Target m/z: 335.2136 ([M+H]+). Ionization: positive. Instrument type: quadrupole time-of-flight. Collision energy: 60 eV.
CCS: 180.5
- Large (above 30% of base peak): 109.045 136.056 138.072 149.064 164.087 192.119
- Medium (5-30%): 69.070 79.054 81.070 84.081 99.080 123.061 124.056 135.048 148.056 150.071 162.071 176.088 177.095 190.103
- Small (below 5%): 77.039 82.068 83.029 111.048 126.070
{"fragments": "192.119 C12H15FN+, 164.087 C10H11FN+, 149.064 C9H8FN+, 148.056 C9H7FN+, 138.072 C8H9FN+, 136.056 C8H7FN+, 135.048 C8H6FN+, 109.045 C7H6F+", "diagnostic_ions": "109.045 = fluorobenzyl", "formula": "C19H27FN2O2", "groups": "amide; aniline nitrogen; benzene ring; piperidine; aryl fluoride", "name": "N-[1-(4-fluoro-2-methylphenyl)piperidin-3-yl]-4-methyloxane-4-carboxamide", "smiles": "N1(c2ccc(F)cc2C)CCCC(NC(=O)C2(C)CCOCC2)C1"}
